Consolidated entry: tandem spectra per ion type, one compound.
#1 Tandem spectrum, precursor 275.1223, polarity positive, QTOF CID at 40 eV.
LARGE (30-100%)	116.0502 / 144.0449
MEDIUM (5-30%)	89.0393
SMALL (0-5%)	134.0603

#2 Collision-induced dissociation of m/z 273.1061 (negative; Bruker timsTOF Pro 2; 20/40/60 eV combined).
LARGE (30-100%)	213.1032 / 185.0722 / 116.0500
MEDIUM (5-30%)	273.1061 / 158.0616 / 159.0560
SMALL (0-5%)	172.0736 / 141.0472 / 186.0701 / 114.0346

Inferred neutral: 274.1150 from 275.1223 as [M+H]+, 274.1134 from 273.1061 as [M-H]-
MolecularFormula:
C15H18N2OS
Annotate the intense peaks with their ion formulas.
from the [M+H]+ precursor, 144.0449 C9H6NO+; 116.0502 C8H6N+
Identify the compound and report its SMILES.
CC1SCCN(C(=O)c2cccc3cc[nH]c23)C1C
Proposed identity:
7-(2,3-dimethylthiomorpholine-4-carbonyl)-1H-indole
